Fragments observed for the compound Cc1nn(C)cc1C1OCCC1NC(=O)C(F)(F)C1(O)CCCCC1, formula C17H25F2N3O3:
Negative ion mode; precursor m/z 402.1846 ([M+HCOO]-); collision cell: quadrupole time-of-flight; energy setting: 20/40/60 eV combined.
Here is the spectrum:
-----
x=94.0101 y=0.020
x=206.0923 y=0.133
x=206.0977 y=0.068
x=258.1064 y=0.732
x=356.1791 y=1.000
-----
Collision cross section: 189.4
